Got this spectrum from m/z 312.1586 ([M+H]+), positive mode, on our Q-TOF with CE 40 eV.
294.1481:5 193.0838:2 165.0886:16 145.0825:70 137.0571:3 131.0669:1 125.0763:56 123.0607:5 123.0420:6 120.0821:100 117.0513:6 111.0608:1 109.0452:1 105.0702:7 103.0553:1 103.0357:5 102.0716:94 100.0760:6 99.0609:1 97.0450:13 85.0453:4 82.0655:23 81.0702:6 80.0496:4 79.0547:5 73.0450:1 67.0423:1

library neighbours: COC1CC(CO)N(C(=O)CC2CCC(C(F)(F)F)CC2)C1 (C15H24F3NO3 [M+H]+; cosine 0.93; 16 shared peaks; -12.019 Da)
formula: C14H21F4NO2
precursor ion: C14H22F4NO2+
groups: amide; alcohol; pyrrolidine; trifluoromethyl
smiles: O=C(CC1CCC(C(F)(F)F)CC1)N1CC(F)CC1CO
